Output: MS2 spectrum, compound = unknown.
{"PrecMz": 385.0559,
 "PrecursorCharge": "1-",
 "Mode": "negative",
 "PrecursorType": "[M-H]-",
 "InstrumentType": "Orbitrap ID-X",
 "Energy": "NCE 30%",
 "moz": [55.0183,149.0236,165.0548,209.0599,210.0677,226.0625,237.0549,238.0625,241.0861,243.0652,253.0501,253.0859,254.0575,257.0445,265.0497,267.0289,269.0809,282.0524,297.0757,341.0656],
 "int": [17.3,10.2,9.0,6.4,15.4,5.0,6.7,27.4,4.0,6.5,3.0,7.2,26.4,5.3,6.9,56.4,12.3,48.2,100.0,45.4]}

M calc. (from [M-H]-): 385.0559 + 1.0073 = 386.0632 Da
Entry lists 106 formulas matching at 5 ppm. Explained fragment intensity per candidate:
C13H21ClFN2O4PS -0.1 ppm, 100%
C19H14O9 -1.6 ppm, 100%
C15H10F4N4O4 -1.7 ppm, 93%
C9H18ClF3N4O5S -1.8 ppm, 95%
Parsimony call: C19H14O9 (-1.6 ppm, RDBE 13) beats C13H21ClFN2O4PS, which covers the fragments equally but needs more heteroatom kinds.
With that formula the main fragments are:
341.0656 C18H13O7-, loss of carbon dioxide (CO2)
297.0757 C17H13O5-, loss of C2O4
282.0524 C16H10O5-, loss of C3H3O4
269.0809 C16H13O4-, loss of C3O5
267.0289 C15H7O5-, loss of C4H6O4
254.0575 C15H10O4-, loss of C4H3O5
238.0625 C15H10O3-, loss of C4H3O6
165.0548 C9H9O3-, loss of C10H4O6
149.0236 C8H5O3-, loss of C11H8O6
Output: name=Stictic acid; formula=C19H14O9; smiles=COc1cc(C)c2c(c1C=O)Oc1c(c(C)c(O)c3c1C(O)OC3=O)OC2=O
Compound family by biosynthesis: Polyketides; Aromatic polyketides; Depsidones
Reported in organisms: Lobaria pulmonaria, Stereocaulon alpinum, Ramalina siliquosa, Lobaria scrobiculata, among others
